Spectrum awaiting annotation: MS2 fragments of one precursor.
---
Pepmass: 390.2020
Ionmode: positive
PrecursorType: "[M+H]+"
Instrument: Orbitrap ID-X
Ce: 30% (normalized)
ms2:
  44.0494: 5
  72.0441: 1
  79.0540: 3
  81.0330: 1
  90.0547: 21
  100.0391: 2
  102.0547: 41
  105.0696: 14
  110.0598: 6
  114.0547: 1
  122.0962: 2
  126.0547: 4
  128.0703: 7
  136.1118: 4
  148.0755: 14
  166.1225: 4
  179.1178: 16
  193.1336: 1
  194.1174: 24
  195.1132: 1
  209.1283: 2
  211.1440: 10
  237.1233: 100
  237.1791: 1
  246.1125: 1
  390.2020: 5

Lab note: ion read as [M+H]+, so M = 390.2020 - 1.0073 = 389.1947 Da.
Neutral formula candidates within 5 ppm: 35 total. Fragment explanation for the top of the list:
C20H27N3O5 -0.9 ppm, 100%
C15H28ClN7O3 +1.3 ppm, 100%
C14H28N7O4P +1.8 ppm, 100%
Equal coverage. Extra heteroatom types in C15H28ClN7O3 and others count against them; C20H27N3O5 stands (-0.9 ppm, RDBE 9).
Major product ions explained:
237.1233 C12H17N2O3+, loss of C8H11NO2
194.1174 C11H16NO2+, loss of C9H12N2O3
179.1178 C10H15N2O+, loss of C10H13NO4
148.0755 C9H10NO+, loss of C11H18N2O4
105.0696 C8H9+, loss of C12H19N3O5
102.0547 C4H8NO2+, loss of C16H20N2O3
90.0547 C3H8NO2+, loss of C17H20N2O3
Substructures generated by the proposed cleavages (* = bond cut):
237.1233 *C(=O)N1C2CCC1CC1(C2)CN(C)C(=O)CO1
194.1174 *C1CCC(*)CC2(C1)CN(C)C(=O)CO2
102.0547 *CN(C)C(=O)CO*
90.0547 *OCC(=O)N(*)C
The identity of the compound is COc1cccc(NC(=O)N2C3CCC2CC2(C3)CN(C)C(=O)CO2)c1OC, formula C20H27N3O5.
